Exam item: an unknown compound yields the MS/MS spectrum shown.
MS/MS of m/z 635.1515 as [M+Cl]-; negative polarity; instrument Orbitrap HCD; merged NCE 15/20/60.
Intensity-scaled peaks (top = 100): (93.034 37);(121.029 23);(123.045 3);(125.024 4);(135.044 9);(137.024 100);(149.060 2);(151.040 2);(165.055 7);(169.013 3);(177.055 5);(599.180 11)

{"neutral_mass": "600.1843", "precursor_ion": "C30H32ClO13-", "fragments": "177.055 C10H9O3-; 169.013 C7H5O5-; 165.055 C9H9O3-; 137.024 C7H5O3-; 135.044 C8H7O2-; 125.024 C6H5O3-; 121.029 C7H5O2-; 93.034 C6H5O-", "formula": "C30H32O13", "rdbe": "15", "class": "Lipids and lipid-like molecules > Prenol lipids", "np_class": "Terpenoids; Monoterpenoids; Pinane monoterpenoids", "groups": "ester, phenol, alcohol, glycoside, benzene ring", "name": "Benzoyloxypaeoniflorin", "smiles": "CC12CC3(O)OC(O1)C1(COC(=O)c4ccc(O)cc4)C3CC21OC1OC(COC(=O)c2ccccc2)C(O)C(O)C1O"}
